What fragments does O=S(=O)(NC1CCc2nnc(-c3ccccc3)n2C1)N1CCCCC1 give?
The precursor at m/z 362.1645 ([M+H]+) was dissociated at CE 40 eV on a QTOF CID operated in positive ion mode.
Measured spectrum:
-----
Mz=86.097, ab=2
Mz=146.072, ab=2
Mz=158.072, ab=3
Mz=172.089, ab=3
Mz=184.088, ab=9
Mz=186.104, ab=32
Mz=196.088, ab=3
Mz=198.102, ab=3
Mz=199.110, ab=2
Mz=213.114, ab=13
Mz=277.076, ab=100
Mz=279.073, ab=7
-----
CCS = 183.0
